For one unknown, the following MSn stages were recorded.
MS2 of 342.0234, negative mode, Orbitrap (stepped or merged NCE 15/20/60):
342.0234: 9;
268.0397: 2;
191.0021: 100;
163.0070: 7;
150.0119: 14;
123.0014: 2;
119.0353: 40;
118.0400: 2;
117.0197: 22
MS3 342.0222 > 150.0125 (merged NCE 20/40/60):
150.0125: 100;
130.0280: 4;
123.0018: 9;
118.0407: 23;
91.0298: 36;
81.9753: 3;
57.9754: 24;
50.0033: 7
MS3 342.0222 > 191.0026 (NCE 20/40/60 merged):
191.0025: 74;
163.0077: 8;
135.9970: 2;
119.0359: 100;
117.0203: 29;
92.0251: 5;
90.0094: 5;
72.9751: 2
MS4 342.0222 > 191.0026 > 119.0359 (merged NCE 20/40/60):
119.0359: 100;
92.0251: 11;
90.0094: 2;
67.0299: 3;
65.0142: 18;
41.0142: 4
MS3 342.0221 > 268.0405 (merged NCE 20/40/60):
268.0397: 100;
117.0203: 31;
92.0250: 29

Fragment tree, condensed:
C13H8N7OS2- -(C7H4N4OS)-> C6H4N3S-
C13H8N7OS2- -(C6H5N3S)-> C7H3N4OS- -(C2OS)-> C5H3N4-
{"adduct": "[M-H]-", "formula": "C13H9N7OS2", "smiles": "O=C(CSc1ncnc2nc[nH]c12)Nc1cccc2nsnc12"}
